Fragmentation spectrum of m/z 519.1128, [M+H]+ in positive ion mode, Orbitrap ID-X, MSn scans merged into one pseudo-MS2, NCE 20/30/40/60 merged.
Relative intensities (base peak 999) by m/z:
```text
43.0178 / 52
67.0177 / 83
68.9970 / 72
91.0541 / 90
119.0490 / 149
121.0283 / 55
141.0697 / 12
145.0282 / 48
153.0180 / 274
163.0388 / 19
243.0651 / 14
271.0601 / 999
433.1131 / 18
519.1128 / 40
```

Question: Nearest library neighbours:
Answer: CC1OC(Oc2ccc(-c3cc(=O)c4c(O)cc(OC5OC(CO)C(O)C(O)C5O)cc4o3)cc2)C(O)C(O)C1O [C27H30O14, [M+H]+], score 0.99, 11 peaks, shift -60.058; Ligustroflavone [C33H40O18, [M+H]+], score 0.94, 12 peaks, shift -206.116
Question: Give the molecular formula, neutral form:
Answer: C24H22O13
Question: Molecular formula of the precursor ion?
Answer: C24H23O13+
Question: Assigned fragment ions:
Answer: 271.0601 C15H11O5+; 153.0180 C7H5O4+; 145.0282 C9H5O2+; 119.0490 C8H7O+; 68.9970 C3HO2+; 67.0177 C4H3O+; 43.0178 C2H3O+
Question: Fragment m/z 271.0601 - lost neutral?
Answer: C9H12O8
Question: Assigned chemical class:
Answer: Flavonoids
Question: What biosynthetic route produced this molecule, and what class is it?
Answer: Shikimates and Phenylpropanoids > Flavonoids
Question: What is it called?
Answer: 6''-Malonylcosmosiin
Question: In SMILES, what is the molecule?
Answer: O=C(O)CC(=O)OCC1OC(Oc2cc(O)c3c(=O)cc(-c4ccc(O)cc4)oc3c2)C(O)C(O)C1O
Question: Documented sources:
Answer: Chrysanthemum x morifolium
